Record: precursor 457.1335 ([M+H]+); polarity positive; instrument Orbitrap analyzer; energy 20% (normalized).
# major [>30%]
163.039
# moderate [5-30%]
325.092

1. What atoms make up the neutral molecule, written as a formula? C20H24O12
2. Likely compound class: Coumarins and derivatives / Coumarin glycosides
3. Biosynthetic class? Shikimates and Phenylpropanoids > Coumarins > Simple coumarins
4. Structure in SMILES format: O=c1ccc2ccc(OC3OC(COC4OCC(O)C(O)C4O)C(O)C(O)C3O)cc2o1
5. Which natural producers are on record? Stellera chamaejasme
